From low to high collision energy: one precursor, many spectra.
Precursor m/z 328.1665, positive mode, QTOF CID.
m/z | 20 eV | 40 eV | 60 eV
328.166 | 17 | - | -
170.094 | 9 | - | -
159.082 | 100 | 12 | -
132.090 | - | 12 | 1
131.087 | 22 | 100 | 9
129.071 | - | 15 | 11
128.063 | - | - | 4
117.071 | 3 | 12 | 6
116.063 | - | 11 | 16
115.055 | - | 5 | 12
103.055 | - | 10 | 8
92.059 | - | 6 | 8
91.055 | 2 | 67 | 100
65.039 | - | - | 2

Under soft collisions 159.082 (C11H11O+) leads; under hard collisions 91.055 (C7H7+) leads.
- What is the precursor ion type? [M+H]+
- Which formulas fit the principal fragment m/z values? 159.082 C11H11O+, 131.087 C10H11+, 129.071 C10H9+, 117.071 C9H9+, 116.063 C9H8+, 115.055 C9H7+, 91.055 C7H7+
- Predicted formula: C18H21N3O3
- SMILES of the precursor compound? Cc1nnc(C2CN(C(=O)C3(Cc4ccccc4)CC3)CCO2)o1
